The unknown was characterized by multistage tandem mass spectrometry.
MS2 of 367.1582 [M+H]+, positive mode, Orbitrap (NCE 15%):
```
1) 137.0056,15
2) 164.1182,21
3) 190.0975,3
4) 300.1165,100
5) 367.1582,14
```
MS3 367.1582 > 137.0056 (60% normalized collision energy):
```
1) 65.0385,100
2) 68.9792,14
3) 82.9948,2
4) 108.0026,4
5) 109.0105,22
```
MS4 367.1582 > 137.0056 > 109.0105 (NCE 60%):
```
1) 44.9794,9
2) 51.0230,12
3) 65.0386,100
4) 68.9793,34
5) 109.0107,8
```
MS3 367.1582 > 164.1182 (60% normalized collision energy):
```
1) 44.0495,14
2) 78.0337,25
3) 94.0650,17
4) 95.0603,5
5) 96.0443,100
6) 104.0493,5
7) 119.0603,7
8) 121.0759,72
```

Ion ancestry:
C20H23N4OS+ -(C13H18N4)-> C7H5OS+ -(CO)-> C6H5S+
C20H23N4OS+ -(C11H9NOS)-> C9H14N3+
From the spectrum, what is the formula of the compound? C20H22N4OS
Top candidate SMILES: O=C(CC(c1cccs1)n1cccc1)N1CCN(c2ccccn2)CC1
